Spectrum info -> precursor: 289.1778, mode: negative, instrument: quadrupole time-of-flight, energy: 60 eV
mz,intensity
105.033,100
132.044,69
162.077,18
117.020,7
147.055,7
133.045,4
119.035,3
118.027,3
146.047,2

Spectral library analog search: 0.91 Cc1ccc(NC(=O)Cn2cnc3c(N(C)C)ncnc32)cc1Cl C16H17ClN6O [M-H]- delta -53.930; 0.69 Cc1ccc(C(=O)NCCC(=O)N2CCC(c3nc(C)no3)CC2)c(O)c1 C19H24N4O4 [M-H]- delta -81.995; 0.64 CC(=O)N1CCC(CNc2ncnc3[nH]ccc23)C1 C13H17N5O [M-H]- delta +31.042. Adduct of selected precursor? [M-H]-. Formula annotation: C14H22N6O. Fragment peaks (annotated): 162.077 C7H8N5-; 119.035 C5H3N4-; 117.020 C5HN4-. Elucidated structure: CN(C)c1ncnc2c1ncn2CC(=O)NCC(C)(C)C.
